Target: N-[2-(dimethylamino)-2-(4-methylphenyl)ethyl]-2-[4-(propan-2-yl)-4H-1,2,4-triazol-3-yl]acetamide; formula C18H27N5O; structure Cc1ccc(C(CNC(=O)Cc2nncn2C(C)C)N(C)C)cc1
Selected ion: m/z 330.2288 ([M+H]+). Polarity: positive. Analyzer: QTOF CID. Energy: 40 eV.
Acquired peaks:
High [above 30% of base peak]: 134.0967 [C9H12N+] | Mid [5-30%]: 82.0411 [C3H4N3+],107.0493,110.0344 [C4H4N3O+],117.0704 [C9H9+],132.0817 [C9H10N+],163.1324,225.1138 [C13H13N4+],225.1185,243.1239 [C13H15N4O+],267.1605 [C16H19N4+],285.1748 [C16H21N4O+] | Low [below 5%]: 119.0862 [C9H11+],144.0790
CCS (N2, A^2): 180.9
